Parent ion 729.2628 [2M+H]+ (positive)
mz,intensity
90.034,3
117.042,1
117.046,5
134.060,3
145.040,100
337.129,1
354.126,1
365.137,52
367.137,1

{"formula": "C18H16N6O3", "smiles": "CNC(=O)C1CN(C(=O)c2cccc(-n3cnnn3)c2)c2ccccc2O1", "instrument": "Bruker timsTOF Pro 2", "collision_energy": "stepped 20/40/60 eV", "ccs": "249.2"}
